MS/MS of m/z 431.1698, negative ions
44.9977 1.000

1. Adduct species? [M+HCOO]-
2. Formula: C22H26O6
3. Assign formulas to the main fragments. 44.9977 CHO2-
4. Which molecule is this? Tofogliflozin
5. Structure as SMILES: CCc1ccc(Cc2ccc3c(c2)C2(OC3)OC(CO)C(O)C(O)C2O)cc1
6. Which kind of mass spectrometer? Orbitrap ID-X
7. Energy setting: NCE 15%
